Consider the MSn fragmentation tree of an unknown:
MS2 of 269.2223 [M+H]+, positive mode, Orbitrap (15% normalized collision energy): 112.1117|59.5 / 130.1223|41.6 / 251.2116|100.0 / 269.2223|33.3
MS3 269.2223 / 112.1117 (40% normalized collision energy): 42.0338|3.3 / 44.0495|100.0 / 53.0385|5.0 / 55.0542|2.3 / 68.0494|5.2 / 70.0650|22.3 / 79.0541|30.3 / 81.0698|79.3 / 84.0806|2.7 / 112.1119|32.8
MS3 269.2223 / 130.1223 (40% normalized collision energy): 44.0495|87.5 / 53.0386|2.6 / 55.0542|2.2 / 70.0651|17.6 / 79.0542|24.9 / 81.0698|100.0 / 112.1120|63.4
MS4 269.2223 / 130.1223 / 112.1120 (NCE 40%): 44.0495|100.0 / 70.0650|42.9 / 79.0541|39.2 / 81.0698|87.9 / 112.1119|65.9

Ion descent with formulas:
C15H29N2O2+, minus C8H15NO2 gives C7H14N+
C15H29N2O2+, minus C8H13NO gives C7H16NO+, minus H2O gives C7H14N+
formula	C15H28N2O2
smiles	C(N(C)C(=O)NC1CCCCCC1)C1(O)CCCC1
